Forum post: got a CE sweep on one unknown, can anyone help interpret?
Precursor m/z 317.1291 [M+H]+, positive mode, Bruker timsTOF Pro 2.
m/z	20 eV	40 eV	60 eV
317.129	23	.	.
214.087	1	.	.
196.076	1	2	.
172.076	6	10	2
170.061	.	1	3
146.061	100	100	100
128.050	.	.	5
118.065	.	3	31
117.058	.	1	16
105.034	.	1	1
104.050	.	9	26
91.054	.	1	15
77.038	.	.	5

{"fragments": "146.061 C9H8NO+; 118.065 C8H8N+; 117.058 C8H7N+", "formula": "C20H16N2O2", "smiles": "Cc1oc(-c2ccccc2)nc1COc1ccc2ncccc2c1"}
